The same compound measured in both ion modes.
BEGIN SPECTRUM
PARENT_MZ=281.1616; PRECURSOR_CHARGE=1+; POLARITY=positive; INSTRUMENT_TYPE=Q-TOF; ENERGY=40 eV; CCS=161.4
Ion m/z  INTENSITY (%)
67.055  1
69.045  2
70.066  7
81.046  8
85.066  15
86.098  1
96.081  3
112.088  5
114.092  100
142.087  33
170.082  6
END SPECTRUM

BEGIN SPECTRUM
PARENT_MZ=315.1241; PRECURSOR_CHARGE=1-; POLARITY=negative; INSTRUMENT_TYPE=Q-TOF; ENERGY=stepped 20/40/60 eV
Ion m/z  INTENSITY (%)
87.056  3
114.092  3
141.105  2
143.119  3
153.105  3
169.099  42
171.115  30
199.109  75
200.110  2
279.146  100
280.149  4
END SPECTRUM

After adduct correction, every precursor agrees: 280.1543 from 281.1616 as [M+H]+, 280.1547 from 315.1241 as [M+Cl]-.
Deduce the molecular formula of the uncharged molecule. C13H20N4O3. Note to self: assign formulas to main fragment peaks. from the [M+H]+ precursor, 142.087 C7H12NO2+; 114.092 C6H12NO+; 85.066 C5H9O+; 81.046 C4H5N2+; 70.066 C4H8N+. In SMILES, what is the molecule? C1(=O)C(O)CCCCN1CC(=O)N(C)Cc1ncc[nH]1.
